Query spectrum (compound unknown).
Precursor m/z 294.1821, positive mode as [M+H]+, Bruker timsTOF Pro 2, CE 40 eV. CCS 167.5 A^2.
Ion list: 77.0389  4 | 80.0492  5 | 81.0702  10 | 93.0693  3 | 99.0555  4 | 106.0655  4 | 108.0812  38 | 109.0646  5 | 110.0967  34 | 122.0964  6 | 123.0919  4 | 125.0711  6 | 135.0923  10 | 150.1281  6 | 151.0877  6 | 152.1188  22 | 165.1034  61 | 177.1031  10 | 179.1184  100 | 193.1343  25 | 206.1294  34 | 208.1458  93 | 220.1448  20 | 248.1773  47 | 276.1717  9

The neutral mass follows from [M+H]+ as 294.1821 - 1.0073 = 293.1748 Da.
Formula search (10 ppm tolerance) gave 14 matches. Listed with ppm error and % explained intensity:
C15H23N3O3 +3.0 ppm, 99%
C9H24N7O2P +6.5 ppm, 84%
C8H20FN9O2 +8.3 ppm, 88%
C10H21F2N7O -9.4 ppm, 64%
m/z 248.1773 fits C14H22N3O+ from C15H23N3O3 but has no sub-formula in C8H20FN9O2.
In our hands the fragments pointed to C15H23N3O3: +3.0 ppm, RDBE 6.
Annotated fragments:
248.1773 C14H22N3O+, loss of CH2O2
208.1458 C11H18N3O+, loss of C4H6O2
206.1294 C11H16N3O+, loss of C4H8O2
193.1343 C11H17N2O+, loss of C4H7NO2
179.1184 C10H15N2O+, loss of C5H9NO2
165.1034 C9H13N2O+, loss of C6H11NO2
152.1188 C8H14N3+, loss of C7H10O3
110.0967 C7H12N+, loss of C8H12N2O3
108.0812 C7H10N+, loss of C8H14N2O3
Structural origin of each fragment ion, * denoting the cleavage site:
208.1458 *N1CC2CCCC2(c2nnc(CC)o2)C1
206.1294 *N1CC2CCCC2(c2nnc(CC)o2)C1
193.1343 *CC1CCCC1(C*)c1nnc(CC)o1
165.1034 *C1CCCC1(*)c1nnc(CC)o1
Compound: CCc1nnc(C23CCCC2CN(C(=O)C(C)(C)O)C3)o1; Formula: C15H23N3O3
